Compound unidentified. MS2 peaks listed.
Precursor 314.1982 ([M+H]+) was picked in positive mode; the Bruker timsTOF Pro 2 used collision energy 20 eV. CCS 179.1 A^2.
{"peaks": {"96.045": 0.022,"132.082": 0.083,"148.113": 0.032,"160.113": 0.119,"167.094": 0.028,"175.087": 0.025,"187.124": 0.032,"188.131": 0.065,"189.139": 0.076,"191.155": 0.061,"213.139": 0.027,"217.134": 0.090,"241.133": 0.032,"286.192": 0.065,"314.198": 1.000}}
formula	C17H23N5O
smiles	CCC1CN(c2ccccc2)CCN1C(=O)c1cnnn1CC
